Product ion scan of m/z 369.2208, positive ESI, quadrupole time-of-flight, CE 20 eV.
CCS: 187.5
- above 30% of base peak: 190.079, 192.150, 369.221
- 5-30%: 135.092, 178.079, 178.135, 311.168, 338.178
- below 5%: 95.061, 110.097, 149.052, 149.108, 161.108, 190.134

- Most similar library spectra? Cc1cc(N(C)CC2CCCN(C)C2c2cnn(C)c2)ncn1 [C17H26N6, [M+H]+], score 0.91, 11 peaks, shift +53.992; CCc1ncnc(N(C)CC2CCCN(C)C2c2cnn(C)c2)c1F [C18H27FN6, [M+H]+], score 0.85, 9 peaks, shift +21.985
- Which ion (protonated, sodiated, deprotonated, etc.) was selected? [M+H]+
- Theoretical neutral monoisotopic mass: 368.2125
- Formula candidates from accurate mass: C19H29F5O (-0.9 ppm), C22H28F4 (+2.2 ppm), C14H33ClN6OS (+2.8 ppm), C20H25FN6 (+2.9 ppm), C13H30FN6O3P (+9.3 ppm); 45 CHNOPSFCl formulas within 10 ppm
- What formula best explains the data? C20H25FN6
- Which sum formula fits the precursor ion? C20H26FN6+
- Neutral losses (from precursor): CH5N (methylamine) to 338.178
- Name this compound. 8-fluoro-N-methyl-N-{[(2R,3S)-1-methyl-2-(1-methyl-1H-pyrazol-4-yl)piperidin-3-yl]methyl}quinazolin-4-amine
- Best-matching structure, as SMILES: CN(CC1CCCN(C)C1c1cnn(C)c1)c1ncnc2c(F)cccc12
